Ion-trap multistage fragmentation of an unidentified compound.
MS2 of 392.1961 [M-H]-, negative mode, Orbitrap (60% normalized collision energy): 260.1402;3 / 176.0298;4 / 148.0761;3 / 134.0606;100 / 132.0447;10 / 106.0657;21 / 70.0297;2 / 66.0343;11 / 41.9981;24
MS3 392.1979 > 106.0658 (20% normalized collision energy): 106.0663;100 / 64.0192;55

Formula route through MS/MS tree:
C23H26N3O3- -(C16H18N2O3)-> C7H8N-
1. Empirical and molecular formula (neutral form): C23H27N3O3
2. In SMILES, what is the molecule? O=C(NC1CCN(C(=O)CCc2ccccc2)CC1)c1cc(C2CC2)[nH]c(=O)c1
